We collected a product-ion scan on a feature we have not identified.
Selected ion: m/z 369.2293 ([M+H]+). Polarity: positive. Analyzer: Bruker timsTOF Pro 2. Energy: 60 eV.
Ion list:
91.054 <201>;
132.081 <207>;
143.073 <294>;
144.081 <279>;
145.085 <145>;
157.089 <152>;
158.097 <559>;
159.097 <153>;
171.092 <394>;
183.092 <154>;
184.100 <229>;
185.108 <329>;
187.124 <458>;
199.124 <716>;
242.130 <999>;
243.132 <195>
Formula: C21H28N4O2
Smiles: Cc1ccccc1-n1nc(C)c(CNC(=O)N2CC(O)CC2C2CC2)c1C
